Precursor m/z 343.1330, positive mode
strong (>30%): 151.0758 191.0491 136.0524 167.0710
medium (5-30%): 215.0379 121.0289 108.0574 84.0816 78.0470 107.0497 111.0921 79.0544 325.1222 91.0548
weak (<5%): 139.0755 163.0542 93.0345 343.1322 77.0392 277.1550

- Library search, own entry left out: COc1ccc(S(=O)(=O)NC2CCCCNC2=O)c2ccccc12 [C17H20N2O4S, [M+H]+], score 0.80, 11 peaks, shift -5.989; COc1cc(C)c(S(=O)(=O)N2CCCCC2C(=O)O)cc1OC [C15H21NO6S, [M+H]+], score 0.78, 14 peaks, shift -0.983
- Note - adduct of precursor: [M+H]+
- Top-ranked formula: C15H22N2O5S
- Identify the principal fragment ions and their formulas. 215.0379 C9H11O4S+; 151.0758 C9H11O2+; 136.0524 C8H8O2+; 111.0921 C6H11N2+; 108.0574 C7H8O+; 107.0497 C7H7O+; 84.0816 C5H10N+; 78.0470 C6H6+
- Which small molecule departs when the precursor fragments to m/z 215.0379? C6H12N2O
- Can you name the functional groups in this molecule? lactam, methoxy, sulfonamide, benzene ring
- Which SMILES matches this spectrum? COc1cc(C)c(S(=O)(=O)NC2CCCCNC2=O)cc1OC
- MS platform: Bruker timsTOF Pro 2
- Collision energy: 20/40/60 eV combined
- CCS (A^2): 180.6
